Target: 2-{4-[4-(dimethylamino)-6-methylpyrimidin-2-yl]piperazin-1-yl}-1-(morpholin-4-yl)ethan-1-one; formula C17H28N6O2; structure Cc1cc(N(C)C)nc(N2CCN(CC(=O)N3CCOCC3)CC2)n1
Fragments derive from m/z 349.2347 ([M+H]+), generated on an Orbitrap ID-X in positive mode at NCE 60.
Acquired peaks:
82.065	38 C5H8N+
100.075	42 C5H10NO+
136.087	22 C7H10N3+
153.113	107 C7H13N4+
154.097	53 C7H12N3O+
179.129	1000 C9H15N4+
205.145	157 C11H17N4+
234.171	32 C12H20N5+
